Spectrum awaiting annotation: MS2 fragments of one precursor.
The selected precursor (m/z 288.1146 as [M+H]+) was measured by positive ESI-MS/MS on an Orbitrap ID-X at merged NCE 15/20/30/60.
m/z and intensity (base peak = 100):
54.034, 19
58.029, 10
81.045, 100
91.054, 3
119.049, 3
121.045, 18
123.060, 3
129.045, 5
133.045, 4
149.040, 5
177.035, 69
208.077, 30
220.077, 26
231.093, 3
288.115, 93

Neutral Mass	287.1070
Precursor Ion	C15H15FN3O2+
Formula	C15H14FN3O2
Rdbe	10
Groups	amide; benzene ring; furan; pyrazole; aryl fluoride
Smiles	c1(F)ccc2oc(C(=O)N(C)Cc3cn[nH]c3)c(C)c2c1
